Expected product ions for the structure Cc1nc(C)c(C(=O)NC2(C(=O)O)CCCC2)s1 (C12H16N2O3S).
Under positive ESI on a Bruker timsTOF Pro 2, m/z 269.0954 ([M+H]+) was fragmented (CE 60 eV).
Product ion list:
70.996(38)
73.012(40)
84.082(26) [C5H10N+]
98.991(9)
112.022(27) [C5H6NS+]
114.038(100) [C5H8NS+]
140.017(43) [C6H6NOS+]
157.044(8) [C6H9N2OS+]
Ion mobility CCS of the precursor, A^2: 162.1
